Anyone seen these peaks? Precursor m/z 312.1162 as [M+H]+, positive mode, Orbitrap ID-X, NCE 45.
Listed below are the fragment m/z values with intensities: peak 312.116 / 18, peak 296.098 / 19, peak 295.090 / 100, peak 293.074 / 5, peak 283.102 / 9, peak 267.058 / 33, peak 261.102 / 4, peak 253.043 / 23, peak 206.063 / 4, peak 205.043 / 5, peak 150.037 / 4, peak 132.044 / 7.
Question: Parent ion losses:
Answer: H3N (ammonia) to 295.090
Question: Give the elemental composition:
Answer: C17H17N3OS
Question: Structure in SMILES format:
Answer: Nn1c(Cc2ccccc2)nc2sc3c(c2c1=O)CCCC3
